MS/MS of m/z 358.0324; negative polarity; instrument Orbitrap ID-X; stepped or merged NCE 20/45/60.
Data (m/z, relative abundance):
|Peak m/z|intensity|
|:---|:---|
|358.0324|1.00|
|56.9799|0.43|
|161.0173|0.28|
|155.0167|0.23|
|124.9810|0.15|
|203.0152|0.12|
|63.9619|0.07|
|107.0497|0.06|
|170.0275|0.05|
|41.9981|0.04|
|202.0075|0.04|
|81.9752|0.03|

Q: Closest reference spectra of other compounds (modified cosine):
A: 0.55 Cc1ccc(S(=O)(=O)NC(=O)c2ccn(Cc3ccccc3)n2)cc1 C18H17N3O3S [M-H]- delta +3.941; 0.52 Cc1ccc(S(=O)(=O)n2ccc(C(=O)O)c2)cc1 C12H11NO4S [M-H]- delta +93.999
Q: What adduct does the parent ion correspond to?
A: [M-H]-
Q: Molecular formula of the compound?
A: C16H13N3O3S2
Q: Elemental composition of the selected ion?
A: C16H12N3O3S2-
Q: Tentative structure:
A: Cc1ccc(S(=O)(=O)NC(=O)c2csc(-c3ccccn3)n2)cc1
